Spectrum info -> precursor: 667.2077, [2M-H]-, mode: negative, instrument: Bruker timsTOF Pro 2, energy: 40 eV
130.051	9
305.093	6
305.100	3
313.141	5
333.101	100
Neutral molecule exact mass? 334.1077
What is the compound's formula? C15H15FN4O4
Calc. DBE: 10
Structure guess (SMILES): n1(Cc2cccc(F)c2)cc(C(=O)N2CCOC(C(=O)O)C2)nn1
Give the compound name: 4-{1-[(3-fluorophenyl)methyl]-1H-1,2,3-triazole-4-carbonyl}morpholine-2-carboxylic acid
